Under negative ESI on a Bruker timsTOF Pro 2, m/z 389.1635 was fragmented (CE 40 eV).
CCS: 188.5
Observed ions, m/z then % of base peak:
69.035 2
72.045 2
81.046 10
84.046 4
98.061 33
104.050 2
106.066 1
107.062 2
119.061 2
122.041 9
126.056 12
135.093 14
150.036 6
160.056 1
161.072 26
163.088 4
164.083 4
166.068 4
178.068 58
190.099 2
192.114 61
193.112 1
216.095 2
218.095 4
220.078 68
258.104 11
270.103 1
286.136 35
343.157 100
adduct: [M+HCOO]-
neutral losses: CH2O2 (formic acid from the adduct) to 343.157
formula: C18H21FN4O2
smiles: N(Cc1cccc(F)c1)C(=O)C1CCC(=O)N(C)C1c1cnn(C)c1
name: N-[(3-fluorophenyl)methyl]-1-methyl-2-(1-methyl-1H-pyrazol-4-yl)-6-oxopiperidine-3-carboxamide
